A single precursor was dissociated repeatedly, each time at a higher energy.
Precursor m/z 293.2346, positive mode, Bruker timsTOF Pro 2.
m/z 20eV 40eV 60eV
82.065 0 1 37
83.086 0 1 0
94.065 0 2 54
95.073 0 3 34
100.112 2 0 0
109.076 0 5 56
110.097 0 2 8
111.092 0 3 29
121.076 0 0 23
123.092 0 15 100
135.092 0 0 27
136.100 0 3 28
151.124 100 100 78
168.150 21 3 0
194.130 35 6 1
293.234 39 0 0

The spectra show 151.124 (C9H15N2+) as the strongest signal at low energy, with 123.092 (C7H11N2+) taking its place at high energy.
Q: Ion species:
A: [M+H]+
Q: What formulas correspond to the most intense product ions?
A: 194.130 C10H16N3O+; 168.150 C9H18N3+; 151.124 C9H15N2+; 136.100 C8H12N2+; 135.092 C8H11N2+; 123.092 C7H11N2+; 121.076 C7H9N2+; 111.092 C6H11N2+
Q: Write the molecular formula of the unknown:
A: C16H28N4O
Q: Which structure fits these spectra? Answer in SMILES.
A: Cc1nn(C)c(C)c1CC(C)NC(=O)NC1CCCC1C
